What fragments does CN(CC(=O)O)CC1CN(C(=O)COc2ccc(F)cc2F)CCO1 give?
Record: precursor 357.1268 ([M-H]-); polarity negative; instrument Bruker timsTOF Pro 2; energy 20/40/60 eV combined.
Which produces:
- S, >30%: 129.0161 [C6H3F2O-], 357.1280 [C16H19F2N2O5-]
- M, 5-30%: 88.0399 [C3H6NO2-], 138.0361 [C7H5FNO-], 166.0312 [C8H5FNO2-], 187.1093 [C8H15N2O3-]
- W, <5%: 89.0029 [C6HO-], 111.0250 [C6H4FO-], 113.0207 [C6H3F2-], 139.0193, 152.0519 [C8H7FNO-], 182.0619 [C9H9FNO2-]
CCS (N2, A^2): 178.8
